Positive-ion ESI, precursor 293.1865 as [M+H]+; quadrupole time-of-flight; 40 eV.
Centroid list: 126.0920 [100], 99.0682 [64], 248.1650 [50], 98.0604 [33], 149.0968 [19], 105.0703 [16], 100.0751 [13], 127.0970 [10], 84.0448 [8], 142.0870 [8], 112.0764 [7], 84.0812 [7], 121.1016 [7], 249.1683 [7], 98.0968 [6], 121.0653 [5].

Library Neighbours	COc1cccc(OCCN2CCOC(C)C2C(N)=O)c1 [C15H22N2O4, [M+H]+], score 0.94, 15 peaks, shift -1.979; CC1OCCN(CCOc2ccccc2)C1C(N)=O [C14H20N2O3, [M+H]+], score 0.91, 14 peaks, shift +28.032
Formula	C16H24N2O3
Neutral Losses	CH3NO (formamide (or NH3 + CO)) to 248.1650
Name	(2R,3S)-4-[2-(2,5-dimethylphenoxy)ethyl]-2-methylmorpholine-3-carboxamide
Smiles	Cc1ccc(C)c(OCCN2CCOC(C)C2C(N)=O)c1
